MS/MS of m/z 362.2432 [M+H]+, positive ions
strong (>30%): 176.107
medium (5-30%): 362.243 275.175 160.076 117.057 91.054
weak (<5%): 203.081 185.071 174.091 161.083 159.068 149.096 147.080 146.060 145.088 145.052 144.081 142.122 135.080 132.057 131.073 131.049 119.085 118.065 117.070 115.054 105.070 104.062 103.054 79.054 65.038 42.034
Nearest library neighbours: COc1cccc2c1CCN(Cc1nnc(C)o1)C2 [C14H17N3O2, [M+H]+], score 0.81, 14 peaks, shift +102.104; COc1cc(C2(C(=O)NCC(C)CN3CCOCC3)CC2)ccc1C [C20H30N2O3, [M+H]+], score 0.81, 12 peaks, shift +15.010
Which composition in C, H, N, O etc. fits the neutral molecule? C20H31N3O3
Determine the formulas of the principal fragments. 275.175 C16H23N2O2+, 176.107 C11H14NO+, 161.083 C10H11NO+, 160.076 C10H10NO+, 144.081 C10H10N+, 117.057 C8H7N+, 105.070 C8H9+, 91.054 C7H7+
Structural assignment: N(CC(C)(C)N1CCOCC1)C(=O)CN1CCc2c(cccc2OC)C1
Instrument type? Orbitrap ID-X, MSn scans merged into one pseudo-MS2
Collision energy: stepped or merged NCE 20/30/40/60
